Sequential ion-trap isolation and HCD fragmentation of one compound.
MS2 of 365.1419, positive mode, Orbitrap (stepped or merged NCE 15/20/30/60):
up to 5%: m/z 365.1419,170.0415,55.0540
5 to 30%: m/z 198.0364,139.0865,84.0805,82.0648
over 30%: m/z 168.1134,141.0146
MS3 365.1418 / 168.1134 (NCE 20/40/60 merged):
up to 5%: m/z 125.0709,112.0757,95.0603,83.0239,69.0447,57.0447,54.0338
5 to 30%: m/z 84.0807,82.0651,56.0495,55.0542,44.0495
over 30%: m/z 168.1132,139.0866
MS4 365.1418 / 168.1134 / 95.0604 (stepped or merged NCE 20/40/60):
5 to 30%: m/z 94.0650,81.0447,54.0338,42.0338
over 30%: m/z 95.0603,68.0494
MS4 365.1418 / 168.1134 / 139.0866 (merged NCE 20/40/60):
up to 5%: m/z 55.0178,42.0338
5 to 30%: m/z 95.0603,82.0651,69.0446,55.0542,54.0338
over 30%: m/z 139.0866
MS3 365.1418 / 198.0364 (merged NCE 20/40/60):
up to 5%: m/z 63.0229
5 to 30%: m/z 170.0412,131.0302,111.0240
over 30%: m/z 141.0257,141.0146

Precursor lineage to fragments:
C17H19F2N4O3+, minus C9H5F2NO2 gives C8H14N3O+, minus C3H7NO gives C5H7N2+
C17H19F2N4O3+, minus C9H5F2NO2 gives C8H14N3O+, minus CH3N gives C7H11N2O+
C17H19F2N4O3+, minus C8H13N3O gives C9H6F2NO2+
- So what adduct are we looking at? [M+H]+
- Formula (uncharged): C17H18F2N4O3
- Connectivity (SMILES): Cc1noc(C2CCCN(C(=O)CNC(=O)c3ccc(F)c(F)c3)C2)n1
